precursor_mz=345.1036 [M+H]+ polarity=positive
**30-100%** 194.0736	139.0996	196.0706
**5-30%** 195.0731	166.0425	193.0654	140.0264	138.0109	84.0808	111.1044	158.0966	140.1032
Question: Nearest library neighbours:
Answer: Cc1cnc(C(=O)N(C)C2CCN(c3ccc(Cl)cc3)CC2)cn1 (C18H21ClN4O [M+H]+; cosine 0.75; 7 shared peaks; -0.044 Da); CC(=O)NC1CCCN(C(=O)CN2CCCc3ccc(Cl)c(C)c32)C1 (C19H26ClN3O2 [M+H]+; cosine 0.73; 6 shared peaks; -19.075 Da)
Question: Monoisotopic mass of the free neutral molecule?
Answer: 344.0961
Question: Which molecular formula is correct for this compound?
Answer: C15H21ClN2O3S
Question: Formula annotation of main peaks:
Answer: 194.0736 C11H13ClN+; 166.0425 C9H9ClN+; 158.0966 C11H12N+; 140.0264 C7H7ClN+; 139.0996 C8H13NO+; 138.0109 C7H5ClN+; 111.1044 C7H13N+; 84.0808 C5H10N+
Question: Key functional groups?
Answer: amide, sulfone, aniline nitrogen, benzene ring, piperidine, aryl chloride
Question: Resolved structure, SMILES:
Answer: O=C(NC1CCCN(c2ccccc2Cl)C1)C(C)S(C)(=O)=O
Question: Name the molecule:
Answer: N-[1-(2-chlorophenyl)piperidin-3-yl]-2-methanesulfonylpropanamide
Question: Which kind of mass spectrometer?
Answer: Bruker timsTOF Pro 2
Question: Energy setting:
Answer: 40 eV
Question: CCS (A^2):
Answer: 172.2
